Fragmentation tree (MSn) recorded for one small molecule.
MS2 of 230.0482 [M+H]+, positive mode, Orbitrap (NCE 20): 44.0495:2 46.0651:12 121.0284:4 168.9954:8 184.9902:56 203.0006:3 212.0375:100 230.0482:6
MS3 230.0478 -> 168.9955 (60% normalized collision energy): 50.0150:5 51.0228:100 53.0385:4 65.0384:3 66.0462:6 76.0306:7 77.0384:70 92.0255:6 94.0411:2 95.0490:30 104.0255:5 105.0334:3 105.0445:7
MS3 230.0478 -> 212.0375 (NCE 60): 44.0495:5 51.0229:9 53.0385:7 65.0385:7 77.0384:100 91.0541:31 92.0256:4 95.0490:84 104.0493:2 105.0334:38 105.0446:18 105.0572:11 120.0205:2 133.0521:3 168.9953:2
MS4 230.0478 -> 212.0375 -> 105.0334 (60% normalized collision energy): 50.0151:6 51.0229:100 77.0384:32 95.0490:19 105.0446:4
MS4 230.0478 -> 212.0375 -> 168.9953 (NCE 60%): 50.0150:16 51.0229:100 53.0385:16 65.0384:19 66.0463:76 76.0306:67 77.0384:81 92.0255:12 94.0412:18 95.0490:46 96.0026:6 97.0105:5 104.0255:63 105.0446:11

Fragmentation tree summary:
C9H12NO4S+ -(C2H7NO)-> C7H5O3S+
C9H12NO4S+ -(H2O)-> C9H10NO3S+ -(C2H5NO2S)-> C7H5O+
C9H12NO4S+ -(H2O)-> C9H10NO3S+ -(C2H5N)-> C7H5O3S+
formula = C9H11NO4S
smiles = CN(C)S(=O)(=O)c1ccccc1C(=O)O
name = 2-(dimethylsulfamoyl)benzoic acid
